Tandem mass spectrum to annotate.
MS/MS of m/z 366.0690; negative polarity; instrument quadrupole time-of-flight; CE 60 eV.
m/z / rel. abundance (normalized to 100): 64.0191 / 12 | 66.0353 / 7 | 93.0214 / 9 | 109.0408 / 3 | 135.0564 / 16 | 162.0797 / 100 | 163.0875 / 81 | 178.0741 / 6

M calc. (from [M-H]-): 366.0690 + 1.0073 = 367.0763 Da
How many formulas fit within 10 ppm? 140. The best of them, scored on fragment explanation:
C15H10FN9S -0.3 ppm, 100%
C13H13N5O8 -0.4 ppm, 100%
C9H9F4N9O3 -0.5 ppm, 100%
C16H18ClN3O3S +1.5 ppm, 100%
Coverage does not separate C16H18ClN3O3S from C13H13N5O8; the formula is C16H18ClN3O3S (+1.5 ppm, RDBE 9).
Sub-formulas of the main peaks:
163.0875 C9H11N2O-, loss of C7H6ClNO2S
135.0564 C7H7N2O-, loss of C9H10ClNO2S
109.0408 C5H5N2O-, loss of C11H12ClNO2S
66.0353 C4H4N-, loss of C12H13ClN2O3S
64.0191 C4H2N-, loss of C12H15ClN2O3S
Note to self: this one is Cc1ccc(NS(=O)(=O)c2c[nH]c(C(=O)N3CCCC3)c2)cc1Cl, C16H18ClN3O3S.
